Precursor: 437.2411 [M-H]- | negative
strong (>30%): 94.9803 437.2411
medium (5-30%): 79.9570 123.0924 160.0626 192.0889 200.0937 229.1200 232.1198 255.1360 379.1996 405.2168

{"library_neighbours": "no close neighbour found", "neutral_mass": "438.2492", "candidate_formulas": "C22H30N8O2 (-1.8 ppm), C30H31FN2 (+2.9 ppm), C23H39N2O2PS (+3.2 ppm), C20H43N2O2PS2 (-4.5 ppm), C27H35FN2S (-4.8 ppm); 47 CHNOPSFCl formulas within 5 ppm", "formula": "C22H30N8O2", "groups": "amide; methoxy; pyrrolidine; imidazole; pyrazole; pyrimidine", "smiles": "COCCn1cnc2c(N3CC4CN(C(=O)c5cc(C(C)(C)C)[nH]n5)CC4C3)ncnc21", "instrument": "Orbitrap ID-X", "collision_energy": "NCE 20/60 merged"}
